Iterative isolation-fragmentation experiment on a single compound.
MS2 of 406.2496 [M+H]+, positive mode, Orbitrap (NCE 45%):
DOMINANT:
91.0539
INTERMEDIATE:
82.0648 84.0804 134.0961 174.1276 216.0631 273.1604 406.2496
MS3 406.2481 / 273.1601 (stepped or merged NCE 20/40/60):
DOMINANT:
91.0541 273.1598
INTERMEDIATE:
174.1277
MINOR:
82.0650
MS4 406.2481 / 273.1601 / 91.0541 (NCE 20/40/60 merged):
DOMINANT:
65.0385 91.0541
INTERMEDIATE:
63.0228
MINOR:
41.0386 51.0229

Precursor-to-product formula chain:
C25H32N3O2+, minus C9H11N gives C16H21N2O2+, minus C9H14N2O2 gives C7H7+
Formula: C25H31N3O2
Name: N-(1-BENZYLPIPERIDIN-4-YL)-5-OXO-1-(2-PHENYLETHYL)PYRROLIDINE-3-CARBOXAMIDE
Smiles: c1cccc(CN2CCC(NC(=O)C3CC(=O)N(CCc4ccccc4)C3)CC2)c1
